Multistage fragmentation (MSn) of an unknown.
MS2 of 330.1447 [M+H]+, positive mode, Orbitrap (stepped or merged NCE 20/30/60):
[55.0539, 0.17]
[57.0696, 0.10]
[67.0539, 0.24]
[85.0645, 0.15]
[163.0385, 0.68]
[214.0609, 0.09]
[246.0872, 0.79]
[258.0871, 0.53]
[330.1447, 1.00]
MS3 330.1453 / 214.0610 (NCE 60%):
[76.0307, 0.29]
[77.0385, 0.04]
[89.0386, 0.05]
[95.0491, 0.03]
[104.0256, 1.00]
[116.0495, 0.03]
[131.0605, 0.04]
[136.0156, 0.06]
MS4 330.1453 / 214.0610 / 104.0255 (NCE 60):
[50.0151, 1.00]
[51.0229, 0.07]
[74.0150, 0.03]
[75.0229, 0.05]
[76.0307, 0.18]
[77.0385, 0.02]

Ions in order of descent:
C17H20N3O4+, minus C6H12O2 gives C11H8N3O2+, minus C4H4N3O gives C7H4O+
Question: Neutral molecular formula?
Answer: C17H19N3O4
Question: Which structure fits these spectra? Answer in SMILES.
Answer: COC(=O)c1ccc(C(=O)Nc2cnn(C3CCOCC3)c2)cc1
